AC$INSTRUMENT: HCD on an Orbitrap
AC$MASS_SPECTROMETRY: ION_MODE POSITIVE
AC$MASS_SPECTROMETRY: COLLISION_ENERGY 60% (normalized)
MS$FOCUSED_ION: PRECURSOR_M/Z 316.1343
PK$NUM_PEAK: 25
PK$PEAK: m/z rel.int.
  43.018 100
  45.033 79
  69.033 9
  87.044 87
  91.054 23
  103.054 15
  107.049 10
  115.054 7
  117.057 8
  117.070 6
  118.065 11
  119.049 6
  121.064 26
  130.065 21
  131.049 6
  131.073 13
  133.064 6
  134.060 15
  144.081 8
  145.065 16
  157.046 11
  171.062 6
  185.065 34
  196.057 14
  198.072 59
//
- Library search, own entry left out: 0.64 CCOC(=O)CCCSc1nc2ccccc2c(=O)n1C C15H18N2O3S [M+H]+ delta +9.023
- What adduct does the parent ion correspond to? [M+H]+
- Formula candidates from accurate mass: C10H20ClF2N5O2 (-1.1 ppm), C14H17N7S (+1.3 ppm), C15H19F2NO4 (-3.8 ppm); 23 CHNOPSFCl formulas within 5 ppm
- What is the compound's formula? C15H19F2NO4
- Looking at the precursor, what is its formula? C15H20F2NO4+
- Deduced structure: O=C(O)CCCN1CCOC(c2ccc(OC(F)F)cc2)C1
